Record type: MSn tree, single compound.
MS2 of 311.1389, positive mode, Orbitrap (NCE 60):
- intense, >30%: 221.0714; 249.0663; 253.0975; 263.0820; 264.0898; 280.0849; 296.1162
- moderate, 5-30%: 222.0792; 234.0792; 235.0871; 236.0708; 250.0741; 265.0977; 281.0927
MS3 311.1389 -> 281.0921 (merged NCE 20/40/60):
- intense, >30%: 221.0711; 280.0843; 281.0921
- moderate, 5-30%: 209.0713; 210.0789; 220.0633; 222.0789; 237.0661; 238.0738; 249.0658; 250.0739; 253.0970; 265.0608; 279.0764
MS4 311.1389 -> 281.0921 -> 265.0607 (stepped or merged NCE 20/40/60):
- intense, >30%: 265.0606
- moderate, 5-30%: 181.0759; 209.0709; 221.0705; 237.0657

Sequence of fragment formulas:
C18H19N2O3+ -(C2H6)-> C16H13N2O3+ -(CH4)-> C15H9N2O3+
What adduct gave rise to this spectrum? [M+H]+
Elemental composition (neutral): C18H18N2O3
2D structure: COc1ccc(-c2ccnc3c(OC)ccc(N)c23)cc1OC
